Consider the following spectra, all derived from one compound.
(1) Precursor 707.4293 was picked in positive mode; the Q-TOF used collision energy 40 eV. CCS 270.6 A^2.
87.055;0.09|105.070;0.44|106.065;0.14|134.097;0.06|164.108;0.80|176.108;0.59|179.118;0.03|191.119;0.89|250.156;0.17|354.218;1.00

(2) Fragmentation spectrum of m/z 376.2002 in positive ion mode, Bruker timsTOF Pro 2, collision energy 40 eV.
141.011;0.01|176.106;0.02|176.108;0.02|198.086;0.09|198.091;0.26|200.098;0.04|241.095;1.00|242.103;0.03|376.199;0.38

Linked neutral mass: 353.2110 from 707.4293 as [2M+H]+; 353.2110 from 376.2002 as [M+Na]+
Q: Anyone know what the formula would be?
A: C21H27N3O2
Q: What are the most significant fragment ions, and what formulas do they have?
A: from the [2M+H]+ precursor, 354.218 C21H28N3O2+; 191.119 C11H15N2O+; 176.108 C11H14NO+; 164.108 C10H14NO+; 105.070 C8H9+
Q: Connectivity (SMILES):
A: c1cc(CNC(=O)N(C)C(C)c2ccccc2)ccc1NC(=O)C(C)C
